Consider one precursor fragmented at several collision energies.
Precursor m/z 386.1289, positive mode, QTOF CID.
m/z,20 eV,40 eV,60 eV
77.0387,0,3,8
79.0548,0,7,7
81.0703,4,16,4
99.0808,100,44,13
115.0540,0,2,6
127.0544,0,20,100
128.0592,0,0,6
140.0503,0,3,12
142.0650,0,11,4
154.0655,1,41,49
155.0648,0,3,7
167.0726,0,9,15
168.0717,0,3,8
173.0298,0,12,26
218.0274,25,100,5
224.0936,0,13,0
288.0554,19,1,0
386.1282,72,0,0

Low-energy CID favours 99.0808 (C6H11O+), whereas high-energy CID favours 127.0544 (C10H7+).
- Which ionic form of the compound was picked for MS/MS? [M+H]+
- Label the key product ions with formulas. 288.0554 C12H10N5O2S+, 224.0936 C12H10N5+, 218.0274 C11H8NO2S+, 173.0298 C10H7NS+, 154.0655 C11H8N+, 142.0650 C10H8N+, 140.0503 C10H6N+, 127.0544 C10H7+
- State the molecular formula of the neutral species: C18H19N5O3S
- SMILES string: O=S1(=O)c2cccc3cccc(c23)N1Cc1nnnn1CC1CCOCC1
